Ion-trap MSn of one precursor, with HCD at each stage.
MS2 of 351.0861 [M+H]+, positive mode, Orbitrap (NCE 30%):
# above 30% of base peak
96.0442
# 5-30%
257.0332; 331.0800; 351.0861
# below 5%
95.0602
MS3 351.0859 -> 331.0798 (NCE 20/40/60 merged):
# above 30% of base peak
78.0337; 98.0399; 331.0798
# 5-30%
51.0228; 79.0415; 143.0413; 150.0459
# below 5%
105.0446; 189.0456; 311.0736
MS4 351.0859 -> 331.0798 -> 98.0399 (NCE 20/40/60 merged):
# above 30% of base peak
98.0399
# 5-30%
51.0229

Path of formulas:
C16H11F4N4O+ -(FH)-> C16H10F3N4O+
Identify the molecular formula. C16H10F4N4O
What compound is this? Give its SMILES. O=C(Nc1ccncc1)c1cnn(-c2ccccc2F)c1C(F)(F)F
